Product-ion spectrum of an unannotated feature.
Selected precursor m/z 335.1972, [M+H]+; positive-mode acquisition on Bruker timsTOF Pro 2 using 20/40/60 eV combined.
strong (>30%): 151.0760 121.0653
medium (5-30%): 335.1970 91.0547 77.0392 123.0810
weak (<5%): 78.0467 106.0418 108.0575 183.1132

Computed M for [M+H]+: 335.1972 - 1.0073 = 334.1899
There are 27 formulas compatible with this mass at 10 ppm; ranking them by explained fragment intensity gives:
C11H26N8O2S -0.1 ppm, 100%
C18H26N2O4 +2.0 ppm, 100%
C12H27N6O3P +5.1 ppm, 100%
C11H23FN8O3 +6.6 ppm, 100%
C13H24F2N6O2 -8.8 ppm, 100%
Tied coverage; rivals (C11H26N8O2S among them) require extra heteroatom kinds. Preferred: C18H26N2O4, +2.0 ppm, RDBE 7.
Observed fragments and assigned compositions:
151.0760 C9H11O2+, loss of C9H16N2O2
123.0810 C8H11O+, loss of C10H16N2O3
121.0653 C8H9O+, loss of C10H18N2O3
91.0547 C7H7+, loss of C11H20N2O4; benzyl/tropylium
78.0467 C6H6+, loss of C12H21N2O4
77.0392 C6H5+, loss of C12H22N2O4; phenyl
Pretty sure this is COc1ccc(OC)c(CN2CCN(C(=O)C3CCCO3)CC2)c1 - formula checks out as C18H26N2O4.
